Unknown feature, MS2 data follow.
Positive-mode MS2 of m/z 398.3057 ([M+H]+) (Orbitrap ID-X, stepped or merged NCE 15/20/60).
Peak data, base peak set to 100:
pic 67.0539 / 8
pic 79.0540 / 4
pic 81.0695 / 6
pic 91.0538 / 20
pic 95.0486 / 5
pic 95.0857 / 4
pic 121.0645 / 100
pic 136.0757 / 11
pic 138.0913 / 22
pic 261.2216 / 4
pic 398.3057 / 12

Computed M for [M+H]+: 398.3057 - 1.0073 = 397.2984
Entry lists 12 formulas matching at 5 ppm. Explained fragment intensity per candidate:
C26H39NO2 +0.9 ppm, 97%
C23H40FNO3 -2.0 ppm, 97%
C19H36FN7O +4.7 ppm, 100%
Rather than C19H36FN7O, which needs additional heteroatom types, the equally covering C26H39NO2 is selected (+0.9 ppm, RDBE 8).
Taking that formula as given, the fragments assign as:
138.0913 C8H12NO+, loss of C18H28O
136.0757 C8H10NO+, loss of C18H30O
121.0645 C8H9O+, loss of C18H31NO
91.0538 C7H7+, loss of C19H33NO2; benzyl/tropylium
67.0539 C5H7+, loss of C21H33NO2
Cleaved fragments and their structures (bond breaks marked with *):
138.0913 *NCc1cccc(OC)c1
136.0757 *NCc1cccc(OC)c1
121.0645 *Cc1cccc(OC)c1
91.0538 *Cc1cccc(*)c1
What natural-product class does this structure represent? Fatty acids > Fatty amides > N-acyl amines
The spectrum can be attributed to FZ9FWW7N2Q, C26H39NO2, CCC=CCC=CCC=CCCCCCCCC(=O)NCc1cccc(OC)c1.
